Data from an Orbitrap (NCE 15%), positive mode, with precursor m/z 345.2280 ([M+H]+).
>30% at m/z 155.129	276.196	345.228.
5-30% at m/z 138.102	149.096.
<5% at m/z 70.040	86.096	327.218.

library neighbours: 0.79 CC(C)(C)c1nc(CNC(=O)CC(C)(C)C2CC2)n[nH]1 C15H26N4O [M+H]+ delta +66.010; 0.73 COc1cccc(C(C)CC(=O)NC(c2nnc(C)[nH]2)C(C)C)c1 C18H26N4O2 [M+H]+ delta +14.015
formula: C19H28N4O2
smiles: CCCOc1ccc(CCC(=O)NC(Cn2nccn2)C(C)C)cc1
